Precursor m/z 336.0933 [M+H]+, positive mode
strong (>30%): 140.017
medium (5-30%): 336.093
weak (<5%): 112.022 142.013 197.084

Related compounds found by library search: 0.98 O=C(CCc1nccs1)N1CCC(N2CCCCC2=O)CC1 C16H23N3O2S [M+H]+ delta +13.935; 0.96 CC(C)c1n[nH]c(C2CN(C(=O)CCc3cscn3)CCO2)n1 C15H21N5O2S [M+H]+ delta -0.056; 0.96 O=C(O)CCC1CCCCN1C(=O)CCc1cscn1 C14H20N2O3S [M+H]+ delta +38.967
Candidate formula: C16H18ClN3OS
Annotated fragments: 140.017 C6H6NOS+
Any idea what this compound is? 1-[4-(3-chlorophenyl)piperazin-1-yl]-3-(1,3-thiazol-2-yl)propan-1-one
What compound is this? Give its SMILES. O=C(CCc1nccs1)N1CCN(c2cccc(Cl)c2)CC1
Instrument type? Bruker timsTOF Pro 2
CE: 20 eV
Collision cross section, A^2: 181.7
